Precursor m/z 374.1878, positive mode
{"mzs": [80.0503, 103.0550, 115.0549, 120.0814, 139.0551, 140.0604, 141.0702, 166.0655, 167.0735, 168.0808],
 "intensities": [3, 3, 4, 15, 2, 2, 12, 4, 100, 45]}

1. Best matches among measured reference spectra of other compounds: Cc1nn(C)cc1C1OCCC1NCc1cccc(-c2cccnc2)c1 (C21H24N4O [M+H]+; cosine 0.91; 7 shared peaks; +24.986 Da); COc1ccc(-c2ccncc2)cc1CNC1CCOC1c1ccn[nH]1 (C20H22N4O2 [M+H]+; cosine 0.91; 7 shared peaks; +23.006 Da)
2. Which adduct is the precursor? [M+H]+
3. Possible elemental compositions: C13H24FN9OS (-0.9 ppm), C20H24FN3O3 (+0.9 ppm), C17H28ClF4NO (+2.6 ppm), C23H23N3O2 (+4.0 ppm), C11H28ClN7O5 (-9.4 ppm); 70 CHNOPSFCl formulas within 10 ppm
4. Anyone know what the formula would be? C23H23N3O2
5. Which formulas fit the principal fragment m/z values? 168.0808 C12H10N+; 167.0735 C12H9N+; 120.0814 C8H10N+
6. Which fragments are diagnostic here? 120.0814 = phenylalanine immonium
7. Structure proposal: CC(=O)NC(Cc1ccccc1)C(=O)NC(c1ccccc1)c1cccnc1
8. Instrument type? Bruker timsTOF Pro 2
9. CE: 60 eV
